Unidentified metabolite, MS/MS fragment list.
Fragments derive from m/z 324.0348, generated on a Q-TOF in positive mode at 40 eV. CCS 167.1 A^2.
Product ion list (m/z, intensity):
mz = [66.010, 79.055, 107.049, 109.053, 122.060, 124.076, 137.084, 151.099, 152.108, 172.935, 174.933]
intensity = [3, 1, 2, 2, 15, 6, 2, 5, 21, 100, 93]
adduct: [M+H]+
formula: C13H14BrN3O2
groups: amide; benzene ring; pyrazole; aryl bromide
smiles: CCOc1ccc(NC(=O)c2[nH]ncc2Br)cc1C
